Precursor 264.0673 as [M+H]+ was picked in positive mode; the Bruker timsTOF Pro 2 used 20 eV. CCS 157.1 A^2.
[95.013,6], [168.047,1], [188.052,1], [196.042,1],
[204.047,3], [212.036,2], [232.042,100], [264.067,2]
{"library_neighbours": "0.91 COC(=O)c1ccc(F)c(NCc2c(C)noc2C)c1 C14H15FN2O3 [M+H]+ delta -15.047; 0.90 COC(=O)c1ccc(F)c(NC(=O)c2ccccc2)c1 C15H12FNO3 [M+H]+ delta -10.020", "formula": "C13H10FNO4", "fragments": "232.042 C12H7FNO3+; 204.047 C11H7FNO2+", "name": "methyl 4-fluoro-3-(furan-3-amido)benzoate", "smiles": "o1ccc(C(=O)Nc2cc(C(=O)OC)ccc2F)c1"}
